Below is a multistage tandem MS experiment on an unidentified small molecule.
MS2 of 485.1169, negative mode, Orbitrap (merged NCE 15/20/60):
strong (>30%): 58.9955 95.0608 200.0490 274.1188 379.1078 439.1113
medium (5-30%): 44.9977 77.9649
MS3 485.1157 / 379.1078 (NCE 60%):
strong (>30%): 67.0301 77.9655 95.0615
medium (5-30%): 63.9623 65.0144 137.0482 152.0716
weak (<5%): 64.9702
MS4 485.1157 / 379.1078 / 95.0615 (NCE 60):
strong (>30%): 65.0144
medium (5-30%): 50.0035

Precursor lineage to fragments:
C19H25N4O7S2-, minus C3H6O2S gives C16H19N4O5S-, minus C11H12N2O5S gives C5H7N2-
Q: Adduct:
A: [M+HCOO]-
Q: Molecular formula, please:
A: C18H24N4O5S2
Q: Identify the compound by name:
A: N-(3,5-DIMETHOXYPHENYL)-1-ETHYL-3-(THIOMORPHOLINE-4-SULFONYL)-1H-PYRAZOLE-4-CARBOXAMIDE
Q: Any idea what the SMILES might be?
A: CCn1cc(C(=O)Nc2cc(OC)cc(OC)c2)c(S(=O)(=O)N2CCSCC2)n1
